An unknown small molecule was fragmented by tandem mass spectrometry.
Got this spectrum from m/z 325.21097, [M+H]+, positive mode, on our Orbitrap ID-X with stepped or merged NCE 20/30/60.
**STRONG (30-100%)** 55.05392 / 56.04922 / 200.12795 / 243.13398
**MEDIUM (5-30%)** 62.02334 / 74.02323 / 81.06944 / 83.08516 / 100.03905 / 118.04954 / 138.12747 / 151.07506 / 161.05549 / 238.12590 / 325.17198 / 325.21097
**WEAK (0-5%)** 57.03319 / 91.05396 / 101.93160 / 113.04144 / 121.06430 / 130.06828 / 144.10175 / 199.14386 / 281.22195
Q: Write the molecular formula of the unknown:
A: C17H28N2O4
Q: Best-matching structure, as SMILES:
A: C1CCCC(NC(=O)OCC2CN(C3CCCCC3)C(=O)O2)C1
